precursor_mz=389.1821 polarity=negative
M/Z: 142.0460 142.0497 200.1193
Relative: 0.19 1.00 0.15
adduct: [M+HCOO]-
formula: C18H24N4O3
precursor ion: C19H25N4O5-
fragments: 200.1193 C12H14N3-; 142.0497 C6H8NO3-
rdbe: 9
smiles: Cc1cc(C)cc(-n2nc(NC(=O)NC3(CO)CCOC3)cc2C)c1
instrument: Bruker timsTOF Pro 2
collision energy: 20/40/60 eV combined
ccs: 209.0
